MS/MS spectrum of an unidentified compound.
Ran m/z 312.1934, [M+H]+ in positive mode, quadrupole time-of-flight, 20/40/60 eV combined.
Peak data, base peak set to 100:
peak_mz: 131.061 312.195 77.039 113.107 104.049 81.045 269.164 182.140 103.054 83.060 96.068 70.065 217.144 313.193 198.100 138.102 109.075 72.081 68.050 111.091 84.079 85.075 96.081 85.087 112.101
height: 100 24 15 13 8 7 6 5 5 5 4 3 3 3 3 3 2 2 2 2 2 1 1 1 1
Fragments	182.140 C8H16N5+; 131.061 C8H7N2+; 113.107 C6H13N2+; 81.045 C4H5N2+; 77.039 C6H5+
Formula	C16H21N7
Rdbe	10
Smiles	CN(C)C1CN(Cc2ccc3cn[nH]c3c2)CC1n1ccnn1
